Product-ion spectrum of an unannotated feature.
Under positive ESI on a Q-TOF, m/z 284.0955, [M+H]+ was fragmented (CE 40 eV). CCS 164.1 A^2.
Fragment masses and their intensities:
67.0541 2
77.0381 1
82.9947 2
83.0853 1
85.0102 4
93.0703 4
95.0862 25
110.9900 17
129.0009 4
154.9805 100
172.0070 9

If [M+H]+ is correct, the neutral compound is 284.0955 - 1.0073 = 283.0882 Da.
Only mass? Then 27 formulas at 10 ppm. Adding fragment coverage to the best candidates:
C12H15FN3O2P -1.3 ppm, 100%
C13H17NO4S +1.4 ppm, 100%
C13H15ClFN3O -1.9 ppm, 98%
C10H15F2NO6 +5.2 ppm, 99%
Result: C13H17NO4S (+1.4 ppm, RDBE 6). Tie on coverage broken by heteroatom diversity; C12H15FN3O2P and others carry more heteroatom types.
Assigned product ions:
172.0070 C6H6NO3S+, loss of C7H12O
154.9805 C6H3O3S+, loss of C7H15NO
129.0009 C5H5O2S+, loss of C8H13NO2
110.9900 C5H3OS+, loss of C8H15NO3
95.0862 C7H11+, loss of C6H7NO4S
93.0703 C7H9+, loss of C6H9NO4S
85.0102 C4H5S+, loss of C9H13NO4
Annotation: C(C)C1CC(NC(=O)c2ccc(C(=O)O)s2)CCO1, C13H17NO4S
